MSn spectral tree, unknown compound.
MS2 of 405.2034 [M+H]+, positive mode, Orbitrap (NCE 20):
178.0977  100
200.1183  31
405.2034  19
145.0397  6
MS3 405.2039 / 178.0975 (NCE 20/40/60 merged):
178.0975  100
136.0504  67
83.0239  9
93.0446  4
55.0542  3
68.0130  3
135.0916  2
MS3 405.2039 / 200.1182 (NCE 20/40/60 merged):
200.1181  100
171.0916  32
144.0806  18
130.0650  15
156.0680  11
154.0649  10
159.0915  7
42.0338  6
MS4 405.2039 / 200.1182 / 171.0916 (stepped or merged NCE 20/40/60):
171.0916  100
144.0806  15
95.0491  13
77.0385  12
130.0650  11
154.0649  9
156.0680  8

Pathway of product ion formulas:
C22H25N6O2+, minus C13H13N3O gives C9H12N3O+
C22H25N6O2+, minus C10H11N3O2 gives C12H14N3+, minus CH3N gives C11H11N2+
formula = C22H24N6O2
smiles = Cn1nc2c(c1NC(=O)C(=O)N1CCc3c(cnn3-c3ccccc3)C1)CCCC2
